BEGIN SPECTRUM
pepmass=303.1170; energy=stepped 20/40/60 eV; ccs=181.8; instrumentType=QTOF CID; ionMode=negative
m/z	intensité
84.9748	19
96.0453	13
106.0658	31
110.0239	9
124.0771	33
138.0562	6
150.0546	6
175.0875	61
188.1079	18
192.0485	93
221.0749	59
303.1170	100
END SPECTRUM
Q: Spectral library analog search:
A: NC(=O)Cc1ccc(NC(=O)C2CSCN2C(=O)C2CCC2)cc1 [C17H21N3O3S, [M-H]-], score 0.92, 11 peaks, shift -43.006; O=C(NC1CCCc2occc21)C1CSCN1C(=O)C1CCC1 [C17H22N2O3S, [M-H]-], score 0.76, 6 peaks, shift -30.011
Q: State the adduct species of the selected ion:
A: [M-H]-
Q: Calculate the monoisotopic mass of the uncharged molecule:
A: 304.1245
Q: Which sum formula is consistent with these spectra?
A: C16H20N2O2S
Q: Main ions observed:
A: 221.0749 C11H13N2OS-; 192.0485 C10H10NOS-; 175.0875 C10H11N2O-; 150.0546 C8H8NO2-; 124.0771 C7H10NO-; 106.0658 C7H8N-; 96.0453 C5H6NO-; 84.9748 C3HOS-
Q: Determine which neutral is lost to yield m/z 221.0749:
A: C5H6O
Q: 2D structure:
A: Cc1ccccc1NC(=O)C1CSCN1C(=O)C1CCC1
